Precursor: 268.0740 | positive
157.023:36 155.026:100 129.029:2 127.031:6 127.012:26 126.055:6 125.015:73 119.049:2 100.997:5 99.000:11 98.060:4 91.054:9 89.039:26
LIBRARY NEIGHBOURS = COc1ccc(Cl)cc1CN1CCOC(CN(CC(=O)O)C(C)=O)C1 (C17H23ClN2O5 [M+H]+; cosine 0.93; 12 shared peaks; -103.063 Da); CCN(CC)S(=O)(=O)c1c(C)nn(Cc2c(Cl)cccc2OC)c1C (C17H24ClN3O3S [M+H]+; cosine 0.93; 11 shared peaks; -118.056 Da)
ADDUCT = [M+H]+
NEUTRAL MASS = 267.0662
FORMULA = C13H14ClNO3
FRAGMENTS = 155.026 C8H8ClO+, 127.031 C7H8Cl+, 126.055 C6H8NO2+, 125.015 C7H6Cl+, 99.000 C5H4Cl+, 98.060 C5H8NO+, 91.054 C7H7+, 89.039 C7H5+
DIAGNOSTIC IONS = 125.015 = chlorobenzyl; 91.054 = benzyl/tropylium
GROUPS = imide; methoxy; benzene ring; aryl chloride
SMILES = COc1cccc(Cl)c1CN1C(=O)CC(C)C1=O
INSTRUMENT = Bruker timsTOF Pro 2
COLLISION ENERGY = 20/40/60 eV combined
CCS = 151.5
